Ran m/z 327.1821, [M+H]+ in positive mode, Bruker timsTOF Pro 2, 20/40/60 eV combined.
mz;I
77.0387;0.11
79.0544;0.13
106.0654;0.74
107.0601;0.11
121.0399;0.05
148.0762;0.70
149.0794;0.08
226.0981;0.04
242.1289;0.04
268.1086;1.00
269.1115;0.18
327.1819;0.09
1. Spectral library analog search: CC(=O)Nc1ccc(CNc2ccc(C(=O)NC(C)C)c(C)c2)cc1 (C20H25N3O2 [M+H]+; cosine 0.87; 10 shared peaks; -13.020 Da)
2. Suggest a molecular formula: C18H22N4O2
3. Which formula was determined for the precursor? C18H23N4O2+
4. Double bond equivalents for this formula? 10
5. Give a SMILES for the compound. CCCNC(=O)c1ccc(NCc2cccc(NC(C)=O)c2)nc1
